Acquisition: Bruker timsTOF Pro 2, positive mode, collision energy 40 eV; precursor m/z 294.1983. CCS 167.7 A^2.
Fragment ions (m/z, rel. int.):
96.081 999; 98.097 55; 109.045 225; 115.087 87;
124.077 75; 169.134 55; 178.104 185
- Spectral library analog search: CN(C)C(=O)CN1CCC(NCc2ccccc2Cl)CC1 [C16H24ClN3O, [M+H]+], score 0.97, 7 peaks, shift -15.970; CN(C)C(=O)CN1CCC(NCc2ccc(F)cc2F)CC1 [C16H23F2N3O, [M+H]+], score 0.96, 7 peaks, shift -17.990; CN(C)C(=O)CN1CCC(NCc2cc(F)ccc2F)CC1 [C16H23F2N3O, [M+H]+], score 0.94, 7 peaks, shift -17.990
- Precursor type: [M+H]+
- Predicted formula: C16H24FN3O
- Key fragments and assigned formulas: 178.104 C11H13FN+; 124.077 C7H10NO+; 115.087 C5H11N2O+; 109.045 C7H6F+; 96.081 C6H10N+
- Substructure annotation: amide, secondary amine, tertiary amine, benzene ring, piperidine, aryl fluoride
- SMILES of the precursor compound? CN(C)C(=O)CN1CCC(NCc2ccccc2F)CC1
